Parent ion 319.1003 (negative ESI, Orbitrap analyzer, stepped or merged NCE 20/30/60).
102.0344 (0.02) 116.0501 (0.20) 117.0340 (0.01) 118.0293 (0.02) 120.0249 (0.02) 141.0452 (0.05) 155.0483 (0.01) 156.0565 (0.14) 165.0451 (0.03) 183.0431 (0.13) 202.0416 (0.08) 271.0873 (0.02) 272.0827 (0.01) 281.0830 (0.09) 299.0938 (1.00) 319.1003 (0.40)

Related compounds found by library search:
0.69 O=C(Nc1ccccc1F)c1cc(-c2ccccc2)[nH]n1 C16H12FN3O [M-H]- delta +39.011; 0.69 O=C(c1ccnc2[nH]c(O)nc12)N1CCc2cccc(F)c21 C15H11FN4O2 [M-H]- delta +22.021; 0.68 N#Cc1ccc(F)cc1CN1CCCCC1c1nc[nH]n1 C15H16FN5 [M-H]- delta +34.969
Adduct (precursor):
[M-H]-
Proposed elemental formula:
C18H13FN4O
Which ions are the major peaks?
299.0938 C18H11N4O-; 281.0830 C18H9N4-; 202.0416 C10H5FN3O-; 183.0431 C10H5N3O-; 156.0565 C9H6N3-; 141.0452 C9H5N2-; 116.0501 C8H6N-
Compound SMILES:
Cc1c(C#N)cccc1C(=O)Nc1cn[nH]c1-c1ccccc1F
Proposed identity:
3-cyano-N-[3-(2-fluorophenyl)-1H-pyrazol-4-yl]-2-methylbenzamide
